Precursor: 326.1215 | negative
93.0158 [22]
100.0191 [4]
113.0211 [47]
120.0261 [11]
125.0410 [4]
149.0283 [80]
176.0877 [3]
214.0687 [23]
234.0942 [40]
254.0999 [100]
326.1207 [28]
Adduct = [M-H]-
Candidate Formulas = C16H19F2NO4 (+1.7 ppm), C13H27Cl2N3S (-4.6 ppm), C13H26ClNO4S (+5.1 ppm), C16H23Cl2N3 (+5.7 ppm), C11H26ClN5S2 (-9.3 ppm); 46 CHNOPSFCl formulas within 10 ppm
Formula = C16H19F2NO4
Fragments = 254.0999 C13H14F2NO2-; 214.0687 C10H10F2NO2-; 149.0283 C8H4FNO-; 113.0211 C6H3F2-
Smiles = O=C(O)CCN(Cc1cccc(F)c1F)C(=O)C1CCCOC1
Name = 3-{N-[(2,3-difluorophenyl)methyl]-1-(oxan-3-yl)formamido}propanoic acid
Instrument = Bruker timsTOF Pro 2
Collision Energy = stepped 20/40/60 eV
Ccs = 176.1
